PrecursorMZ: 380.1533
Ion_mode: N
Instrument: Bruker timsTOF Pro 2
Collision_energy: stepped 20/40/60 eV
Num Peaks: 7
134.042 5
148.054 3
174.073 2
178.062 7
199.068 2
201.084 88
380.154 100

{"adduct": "[M-H]-", "formula": "C20H20FN5O2", "smiles": "c1c(C2CCCO2)n[nH]c1NC(=O)c1nn(-c2cccc(F)c2)c2c1CCC2", "name": "1-(3-fluorophenyl)-N-[3-(oxolan-2-yl)-1H-pyrazol-5-yl]-1H,4H,5H,6H-cyclopenta[c]pyrazole-3-carboxamide"}
